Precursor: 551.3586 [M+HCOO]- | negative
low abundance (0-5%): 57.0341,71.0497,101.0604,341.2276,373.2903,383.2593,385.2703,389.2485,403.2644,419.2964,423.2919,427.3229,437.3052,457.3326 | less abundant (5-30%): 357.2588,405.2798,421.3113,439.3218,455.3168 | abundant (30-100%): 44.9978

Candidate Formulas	C30H50O6 (-0.7 ppm), C25H51ClN4O4 (+1.0 ppm), C23H47FN6O5 (+2.4 ppm), C21H44F2N10O2 (-2.5 ppm), C34H50OS (+4.3 ppm); 29 CHNOPSFCl formulas within 5 ppm
Formula	C30H50O6
Precursor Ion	C31H51O8-
Fragments	457.3326 C29H45O4-; 455.3168 C29H43O4-; 439.3218 C29H43O3-; 437.3052 C29H41O3-; 421.3113 C29H41O2-; 405.2798 C28H37O2-; 101.0604 C5H9O2-
Class	Lipids and lipid-like molecules > Prenol lipids
Np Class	Terpenoids > Triterpenoids > Oleanane triterpenoids
Smiles	C12(C)CC(O)C3(CO)C(CC(C)(C)C(O)C3O)C1=CCC1C3(C)CCC(O)C(C)(CO)C3CCC12C
Reported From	Gymnema sylvestre, Camellia sasanqua, Camellia oleifera, among others
Instrument	Orbitrap ID-X
Collision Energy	60% (normalized)
